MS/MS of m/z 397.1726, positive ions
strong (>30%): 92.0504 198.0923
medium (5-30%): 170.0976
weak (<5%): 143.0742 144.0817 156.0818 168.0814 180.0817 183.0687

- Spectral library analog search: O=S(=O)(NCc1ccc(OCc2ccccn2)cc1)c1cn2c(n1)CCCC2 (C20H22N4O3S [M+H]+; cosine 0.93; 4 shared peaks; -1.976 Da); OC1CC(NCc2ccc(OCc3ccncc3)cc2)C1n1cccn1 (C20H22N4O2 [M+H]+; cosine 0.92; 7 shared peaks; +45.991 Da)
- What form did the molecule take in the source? [M+H]+
- Which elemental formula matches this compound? C23H22F2N2O2
- Degrees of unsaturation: 13
- Predicted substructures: tertiary amine; benzene ring; pyridine; morpholine; aryl fluoride
- Proposed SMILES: Fc1ccc(C2CN(Cc3ccc(OCc4ccncc4)cc3)CCO2)c(F)c1
- Instrument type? Bruker timsTOF Pro 2
- Which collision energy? 40 eV
- Collision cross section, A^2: 199.1
